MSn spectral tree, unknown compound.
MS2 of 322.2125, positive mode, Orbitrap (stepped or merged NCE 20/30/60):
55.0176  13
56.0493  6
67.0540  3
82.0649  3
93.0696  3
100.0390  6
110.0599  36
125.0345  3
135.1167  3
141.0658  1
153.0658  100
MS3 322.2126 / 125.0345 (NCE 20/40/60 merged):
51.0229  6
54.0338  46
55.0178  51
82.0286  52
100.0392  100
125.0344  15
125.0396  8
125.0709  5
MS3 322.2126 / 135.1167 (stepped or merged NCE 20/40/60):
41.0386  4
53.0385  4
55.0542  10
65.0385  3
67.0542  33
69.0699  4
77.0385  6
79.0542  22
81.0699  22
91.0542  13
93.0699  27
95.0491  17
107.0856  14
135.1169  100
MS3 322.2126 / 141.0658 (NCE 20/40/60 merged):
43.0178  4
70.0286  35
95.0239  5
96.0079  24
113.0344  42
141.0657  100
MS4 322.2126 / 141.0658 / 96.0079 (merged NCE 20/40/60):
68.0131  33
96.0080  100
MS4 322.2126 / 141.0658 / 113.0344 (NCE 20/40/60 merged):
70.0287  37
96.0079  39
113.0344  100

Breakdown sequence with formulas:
C17H28N3O3+, minus C12H23NO gives C5H5N2O2+
C17H28N3O3+, minus C7H13N3O3 gives C10H15+
C17H28N3O3+, minus C11H19NO gives C6H9N2O2+, minus C2H7N gives C4H2NO2+
C17H28N3O3+, minus C11H19NO gives C6H9N2O2+, minus C2H4 gives C4H5N2O2+
Identify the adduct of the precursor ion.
[M+H]+
What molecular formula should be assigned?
C17H27N3O3
Give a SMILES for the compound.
CCn1cc(CNC(=O)CCCC2CCCCC2)c(=O)[nH]c1=O
